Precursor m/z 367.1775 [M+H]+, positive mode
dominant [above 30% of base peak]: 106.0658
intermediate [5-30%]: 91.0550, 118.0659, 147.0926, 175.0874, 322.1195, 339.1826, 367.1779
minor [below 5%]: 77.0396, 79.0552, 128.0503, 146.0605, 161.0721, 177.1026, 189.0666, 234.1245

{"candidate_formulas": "C13H27F4N2O3P (+1.9 ppm), C20H22N4O3 (+2.8 ppm), C12H26F4N4O2S (-2.8 ppm), C10H20F6N8 (-3.5 ppm), C19H26O7 (+6.5 ppm); 61 CHNOPSFCl formulas within 10 ppm", "formula": "C20H22N4O3", "precursor_ion": "C20H23N4O3+", "fragments": "339.1826 C19H23N4O2+; 175.0874 C10H11N2O+; 147.0926 C9H11N2+; 118.0659 C8H8N+; 106.0658 C7H8N+", "diagnostic_ions": "91.0550 = benzyl/tropylium, 77.0396 = phenyl", "smiles": "c12ccccc1CN(CC(=O)Nc1cccc(C(=O)N(C)C)c1)CC(=O)N2", "instrument": "Bruker timsTOF Pro 2", "collision_energy": "stepped 20/40/60 eV", "ccs": "184.7"}
